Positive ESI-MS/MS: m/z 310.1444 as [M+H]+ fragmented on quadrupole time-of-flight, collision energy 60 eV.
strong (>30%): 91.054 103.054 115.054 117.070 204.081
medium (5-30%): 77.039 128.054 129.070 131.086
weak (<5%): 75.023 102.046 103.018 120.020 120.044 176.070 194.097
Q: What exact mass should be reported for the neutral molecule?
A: 309.1365
Q: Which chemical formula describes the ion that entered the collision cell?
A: C19H20NO3+
Q: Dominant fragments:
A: 204.081 C15H10N+; 117.070 C9H9+; 115.054 C9H7+; 103.054 C8H7+; 91.054 C7H7+
Q: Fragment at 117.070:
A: C9H9+
Q: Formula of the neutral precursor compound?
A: C19H19NO3
Q: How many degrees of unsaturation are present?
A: 11
Q: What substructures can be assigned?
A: ester, amide, methoxy, benzene ring
Q: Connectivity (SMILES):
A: COC(=O)c1ccc(NC(=O)C2(c3ccccc3)CCC2)cc1
Q: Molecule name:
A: methyl 4-(1-phenylcyclobutaneamido)benzoate
